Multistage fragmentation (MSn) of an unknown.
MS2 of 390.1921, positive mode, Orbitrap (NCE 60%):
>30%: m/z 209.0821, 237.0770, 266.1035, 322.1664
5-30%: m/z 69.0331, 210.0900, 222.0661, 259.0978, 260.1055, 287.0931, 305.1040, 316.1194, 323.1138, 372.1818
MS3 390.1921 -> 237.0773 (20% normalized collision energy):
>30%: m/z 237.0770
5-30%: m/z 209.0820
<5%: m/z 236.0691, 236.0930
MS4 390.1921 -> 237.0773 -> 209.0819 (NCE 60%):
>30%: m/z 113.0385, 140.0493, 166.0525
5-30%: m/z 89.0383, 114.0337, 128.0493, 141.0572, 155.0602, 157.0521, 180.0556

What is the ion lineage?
C22H24N5O2+ -(C9H15NO)-> C13H9N4O+ -(CO)-> C12H9N4+
ADDUCT	[M+H]+
FORMULA	C22H23N5O2
CLASS	Phenylpyridines
SMILES	CC1(C)CN(C(=O)c2ccc(-c3cccc4nc(NC(=O)C5CC5)nn34)cc2)C1
NAME	Solcitinib
